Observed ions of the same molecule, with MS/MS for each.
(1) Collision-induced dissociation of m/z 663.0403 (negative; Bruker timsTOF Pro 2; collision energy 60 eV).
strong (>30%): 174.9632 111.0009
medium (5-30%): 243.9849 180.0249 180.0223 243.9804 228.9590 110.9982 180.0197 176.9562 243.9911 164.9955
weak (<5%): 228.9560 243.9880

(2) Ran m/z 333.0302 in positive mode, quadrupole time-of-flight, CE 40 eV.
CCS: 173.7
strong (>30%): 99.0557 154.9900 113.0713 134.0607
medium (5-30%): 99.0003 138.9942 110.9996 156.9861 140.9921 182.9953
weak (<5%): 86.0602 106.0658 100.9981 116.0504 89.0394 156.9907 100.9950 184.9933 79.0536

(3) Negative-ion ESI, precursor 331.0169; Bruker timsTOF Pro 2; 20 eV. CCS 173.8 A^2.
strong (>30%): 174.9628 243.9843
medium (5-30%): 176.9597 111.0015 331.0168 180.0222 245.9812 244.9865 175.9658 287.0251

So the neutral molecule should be 332.0238 from 663.0403 as [2M-H]-; 332.0229 from 333.0302 as [M+H]+; 332.0242 from 331.0169 as [M-H]-.
1. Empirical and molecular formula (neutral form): C12H13ClN2O5S
2. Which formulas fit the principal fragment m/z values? from the [2M-H]- precursor, 174.9632 C6H4ClO2S-; 111.0009 C6H4Cl-
3. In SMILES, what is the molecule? S(=O)(=O)(c1ccc(C(=O)O)cc1Cl)N1CN(C)C(=O)C1C
